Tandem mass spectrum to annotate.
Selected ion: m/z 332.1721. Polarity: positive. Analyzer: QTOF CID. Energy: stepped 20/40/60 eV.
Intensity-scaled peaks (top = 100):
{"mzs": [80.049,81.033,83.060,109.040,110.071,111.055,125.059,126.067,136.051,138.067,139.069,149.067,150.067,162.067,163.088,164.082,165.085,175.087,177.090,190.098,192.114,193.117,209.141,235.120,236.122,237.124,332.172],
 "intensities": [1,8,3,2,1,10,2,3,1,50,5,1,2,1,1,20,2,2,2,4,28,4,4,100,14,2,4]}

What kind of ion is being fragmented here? [M+H]+. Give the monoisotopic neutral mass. 331.1644. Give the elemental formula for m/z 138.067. C6H8N3O+. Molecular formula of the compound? C16H21N5O3. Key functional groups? aniline nitrogen; urea; piperidine; furan. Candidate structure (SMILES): O=c1c(N2CCC(NC(=O)NCc3ccoc3)CC2)nccn1C. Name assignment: 3-[(furan-3-yl)methyl]-1-[1-(4-methyl-3-oxo-3,4-dihydropyrazin-2-yl)piperidin-4-yl]urea.
